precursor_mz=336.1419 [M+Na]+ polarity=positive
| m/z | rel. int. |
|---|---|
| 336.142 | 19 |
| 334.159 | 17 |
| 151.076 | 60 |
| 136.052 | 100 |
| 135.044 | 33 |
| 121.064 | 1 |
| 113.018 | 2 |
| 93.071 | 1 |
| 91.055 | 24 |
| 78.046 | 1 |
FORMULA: C16H19N5O2
PRECURSOR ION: C16H19N5NaO2+
GROUPS: methoxy, tertiary amine, nitrile, benzene ring, pyrrolidine
SMILES: COC1CN(CCOc2ccccc2C#N)CC1c1c[nH]nn1
INSTRUMENT: Bruker timsTOF Pro 2
COLLISION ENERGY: 20/40/60 eV combined
CCS: 175.7
